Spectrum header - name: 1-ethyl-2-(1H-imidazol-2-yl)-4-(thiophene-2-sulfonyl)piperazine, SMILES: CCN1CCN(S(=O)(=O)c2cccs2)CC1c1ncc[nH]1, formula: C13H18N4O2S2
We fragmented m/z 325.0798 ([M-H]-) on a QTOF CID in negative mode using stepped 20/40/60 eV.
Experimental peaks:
> 30 %: 82.9968 [C4H3S-] 146.9584 [C4H3O2S2-] 161.9690 [C4H4NO2S2-] 325.0813 [C13H17N4O2S2-]. 5–30 %: 77.9660 [NO2S-] 107.0497 136.0884 [C7H10N3-]. ≤ 5 %: 81.0460 [C4H5N2-] 179.1303 [C9H15N4-] 231.0262 [C8H11N2O2S2-].
